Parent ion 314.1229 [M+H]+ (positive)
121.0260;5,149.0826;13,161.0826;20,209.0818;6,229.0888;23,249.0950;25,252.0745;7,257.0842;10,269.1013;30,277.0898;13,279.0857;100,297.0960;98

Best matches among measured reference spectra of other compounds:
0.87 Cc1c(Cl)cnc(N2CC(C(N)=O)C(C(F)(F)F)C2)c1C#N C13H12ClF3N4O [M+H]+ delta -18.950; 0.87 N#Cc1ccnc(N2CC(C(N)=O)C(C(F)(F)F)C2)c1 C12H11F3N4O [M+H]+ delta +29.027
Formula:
C13H14F3N5O
Give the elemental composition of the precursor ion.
C13H15F3N5O+
For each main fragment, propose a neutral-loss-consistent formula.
297.0960 C13H12F3N4O+, 279.0857 C13H10F3N4+, 269.1013 C12H12F3N4+, 249.0950 C12H11F2N4+, 229.0888 C12H10FN4+
What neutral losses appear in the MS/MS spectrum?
H3N (ammonia) to 297.0960, CH3NO (formamide (or NH3 + CO)) to 269.1013
Calculate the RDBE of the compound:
8
Assigned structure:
C(F)(F)(F)C1CN(c2nnc(C)c(C)c2C#N)CC1C(N)=O
Which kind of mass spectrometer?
Bruker timsTOF Pro 2
CE:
40 eV
Collision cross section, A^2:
165.1
